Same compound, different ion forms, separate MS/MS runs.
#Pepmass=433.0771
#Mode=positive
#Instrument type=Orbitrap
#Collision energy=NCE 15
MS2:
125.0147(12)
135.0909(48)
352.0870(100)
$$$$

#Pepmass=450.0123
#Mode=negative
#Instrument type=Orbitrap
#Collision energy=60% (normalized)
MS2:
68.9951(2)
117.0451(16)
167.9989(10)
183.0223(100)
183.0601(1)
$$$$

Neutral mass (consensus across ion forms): 415.0433 from 433.0771 as [M+NH4]+, 415.0429 from 450.0123 as [M+Cl]-
1. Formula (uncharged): C16H18ClN3O4S2
2. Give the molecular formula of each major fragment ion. from the [M+NH4]+ precursor, 352.0870 C16H19ClN3O2S+, 125.0147 C7H6Cl+
3. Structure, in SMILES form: CN1c2ccccc2N(CCNS(=O)(=O)Cc2ccc(Cl)cc2)S1(=O)=O
